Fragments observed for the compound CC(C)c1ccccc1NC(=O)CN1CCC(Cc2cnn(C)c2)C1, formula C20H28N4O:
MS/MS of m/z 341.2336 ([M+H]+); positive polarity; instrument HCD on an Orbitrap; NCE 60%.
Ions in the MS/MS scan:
82.065,9% 94.065,13% 95.060,100% 108.080,6% 120.068,3% 133.076,9% 135.091,95% 178.134,7%
